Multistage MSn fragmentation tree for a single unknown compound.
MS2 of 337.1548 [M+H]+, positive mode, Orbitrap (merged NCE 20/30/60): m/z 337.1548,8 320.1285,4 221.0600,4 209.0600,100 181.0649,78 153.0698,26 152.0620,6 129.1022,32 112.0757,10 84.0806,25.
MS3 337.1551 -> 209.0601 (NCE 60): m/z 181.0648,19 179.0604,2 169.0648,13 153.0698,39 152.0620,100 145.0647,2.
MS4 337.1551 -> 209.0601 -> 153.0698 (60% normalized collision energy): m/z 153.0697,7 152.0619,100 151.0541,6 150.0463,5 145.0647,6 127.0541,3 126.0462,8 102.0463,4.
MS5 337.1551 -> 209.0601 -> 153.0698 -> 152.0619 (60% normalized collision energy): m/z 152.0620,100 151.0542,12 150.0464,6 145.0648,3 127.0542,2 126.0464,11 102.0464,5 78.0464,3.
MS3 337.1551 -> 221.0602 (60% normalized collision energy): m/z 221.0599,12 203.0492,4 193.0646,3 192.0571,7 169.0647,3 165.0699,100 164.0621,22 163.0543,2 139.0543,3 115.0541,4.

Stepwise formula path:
C20H21N2O3+ -(C6H12N2O)-> C14H9O2+ -(C2O2)-> C12H9+ -(H)-> C12H8+
C20H21N2O3+ -(C5H12N2O)-> C15H9O2+
Proposed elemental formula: C20H20N2O3. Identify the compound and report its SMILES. NC(=O)C1CCCN(C(=O)Cc2cc3c(ccc4ccccc43)o2)C1.
